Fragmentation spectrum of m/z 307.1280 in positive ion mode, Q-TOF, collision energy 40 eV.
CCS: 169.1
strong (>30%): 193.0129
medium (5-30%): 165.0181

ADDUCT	[M+H]+
FORMULA	C16H19FN2OS
GROUPS	amide, primary amine, benzene ring, piperidine, thiophene, aryl fluoride
SMILES	Cc1c(C(=O)N2CCC(N)CC2C)sc2cccc(F)c12
